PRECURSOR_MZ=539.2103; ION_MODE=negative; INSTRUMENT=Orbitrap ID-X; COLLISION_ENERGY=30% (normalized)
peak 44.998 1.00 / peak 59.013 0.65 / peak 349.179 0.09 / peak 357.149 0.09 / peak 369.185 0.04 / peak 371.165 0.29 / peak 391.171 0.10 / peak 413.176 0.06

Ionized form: [M+HCOO]-. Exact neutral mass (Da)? 494.2116. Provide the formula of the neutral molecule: C26H32F2O7. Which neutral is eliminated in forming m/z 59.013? C25H30F2O7. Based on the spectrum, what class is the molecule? Pregnane steroids. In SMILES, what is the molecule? C(OC(C)=O)C(=O)C1(OC(C)=O)C(C)CC2C3CC(F)C4=CC(=O)C=CC4(C)C3(F)C(O)CC21C. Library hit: Diflorasone diacetate.
